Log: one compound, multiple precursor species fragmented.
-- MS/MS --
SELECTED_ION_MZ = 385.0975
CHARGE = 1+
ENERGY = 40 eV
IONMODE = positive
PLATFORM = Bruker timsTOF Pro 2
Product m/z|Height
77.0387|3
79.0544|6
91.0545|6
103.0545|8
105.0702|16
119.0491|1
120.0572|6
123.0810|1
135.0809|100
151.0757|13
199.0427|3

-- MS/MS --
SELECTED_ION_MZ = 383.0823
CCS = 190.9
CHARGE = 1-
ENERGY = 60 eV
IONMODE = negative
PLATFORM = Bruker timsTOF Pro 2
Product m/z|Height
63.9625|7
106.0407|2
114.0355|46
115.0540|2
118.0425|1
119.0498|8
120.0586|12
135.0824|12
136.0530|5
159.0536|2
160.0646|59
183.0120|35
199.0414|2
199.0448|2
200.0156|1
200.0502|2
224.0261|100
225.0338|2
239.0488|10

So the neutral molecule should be 384.0902 from 385.0975 as [M+H]+, 384.0896 from 383.0823 as [M-H]-.
FORMULA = C18H16N4O4S
FRAGMENTS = from the [M-H]- precursor, 183.0120 C8H7O3S-, 135.0824 C9H11O-, 119.0498 C8H7O-, 63.9625 O2S-
SMILES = c1(C)cc(OC)c(C)cc1S(=O)(=O)Nc1nnc(-c2cccc(C#N)c2)o1
NAME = N-[5-(3-cyanophenyl)-1,3,4-oxadiazol-2-yl]-4-methoxy-2,5-dimethylbenzene-1-sulfonamide
